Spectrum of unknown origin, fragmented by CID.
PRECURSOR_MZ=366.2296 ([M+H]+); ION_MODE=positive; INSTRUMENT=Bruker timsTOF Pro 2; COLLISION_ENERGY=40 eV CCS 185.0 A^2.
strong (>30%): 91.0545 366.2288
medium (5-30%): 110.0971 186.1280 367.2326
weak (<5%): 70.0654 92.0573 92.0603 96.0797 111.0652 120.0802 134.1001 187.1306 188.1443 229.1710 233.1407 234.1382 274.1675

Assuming [M+H]+, what neutral mass results? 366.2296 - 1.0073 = 365.2223 Da.
Taking C21H27N5O from the 24 candidates at 10 ppm (+2.1 ppm error, RDBE 11).
Observed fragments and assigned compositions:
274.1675 C14H20N5O+, loss of toluene (C7H8)
188.1443 C13H18N+, loss of C8H10N4O
186.1280 C13H16N+, loss of C8H12N4O
120.0802 C8H10N+, loss of C13H18N4O
111.0652 C4H7N4+, loss of C17H21NO
110.0971 C7H12N+, loss of C14H16N4O
91.0545 C7H7+, loss of C14H21N5O; benzyl/tropylium
Here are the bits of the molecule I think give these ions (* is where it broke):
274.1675 *N1CCC2(CCN(C(=O)C3CCc4nncn4C3)C2)C1
91.0545 *Cc1ccccc1
The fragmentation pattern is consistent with O=C(C1CCc2nncn2C1)N1CCC2(CCN(Cc3ccccc3)C2)C1, formula C21H27N5O.
